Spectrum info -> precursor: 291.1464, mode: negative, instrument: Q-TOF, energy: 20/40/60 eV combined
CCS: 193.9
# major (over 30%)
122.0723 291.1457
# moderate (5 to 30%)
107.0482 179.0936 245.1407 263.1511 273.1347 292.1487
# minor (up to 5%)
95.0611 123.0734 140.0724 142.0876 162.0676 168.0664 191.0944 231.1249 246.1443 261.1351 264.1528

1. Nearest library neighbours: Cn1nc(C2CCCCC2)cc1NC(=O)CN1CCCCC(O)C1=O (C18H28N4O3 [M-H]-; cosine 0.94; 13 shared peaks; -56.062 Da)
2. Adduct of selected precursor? [M-H]-
3. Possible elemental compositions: C14H20N4O3 (+0.5 ppm), C12H22F2N4S (+1.2 ppm), C12H17FN8 (-8.0 ppm), C14H20F4N2 (-8.8 ppm), C10H16N10O (+9.7 ppm); 16 CHNOPSFCl formulas within 10 ppm
4. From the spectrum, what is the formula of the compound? C14H20N4O3
5. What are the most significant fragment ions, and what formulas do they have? 273.1347 C14H17N4O2-; 263.1511 C13H19N4O2-; 245.1407 C13H17N4O-; 179.0936 C8H11N4O-; 122.0723 C6H8N3-
6. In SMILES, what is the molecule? CCc1ncc(NC(=O)CN2CCCCC(O)C2=O)cn1
